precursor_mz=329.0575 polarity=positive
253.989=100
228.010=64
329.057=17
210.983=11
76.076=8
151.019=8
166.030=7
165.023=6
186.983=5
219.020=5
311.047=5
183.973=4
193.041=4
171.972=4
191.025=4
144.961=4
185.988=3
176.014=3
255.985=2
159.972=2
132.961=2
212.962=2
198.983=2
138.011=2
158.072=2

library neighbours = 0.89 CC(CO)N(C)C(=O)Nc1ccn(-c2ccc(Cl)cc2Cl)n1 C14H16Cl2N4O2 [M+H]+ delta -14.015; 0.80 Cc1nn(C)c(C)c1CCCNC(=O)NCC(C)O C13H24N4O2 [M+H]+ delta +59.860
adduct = [M+H]+
formula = C13H14Cl2N4O2
groups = alcohol; urea; benzene ring; pyrazole; aryl chloride
smiles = c1(Cl)cc(Cl)ccc1-n1ccc(NC(=O)NCCCO)n1
instrument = Bruker timsTOF Pro 2
collision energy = 20/40/60 eV combined
ccs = 175.3
